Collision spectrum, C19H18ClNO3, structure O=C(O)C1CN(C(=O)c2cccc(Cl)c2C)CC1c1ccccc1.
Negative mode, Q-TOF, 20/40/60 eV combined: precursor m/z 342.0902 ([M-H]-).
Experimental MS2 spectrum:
strong, above 30% of base peak: 117.0716, 168.0223, 342.0919
medium, 5-30%: 298.1014
weak, below 5%: 115.0560
CCS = 184.8
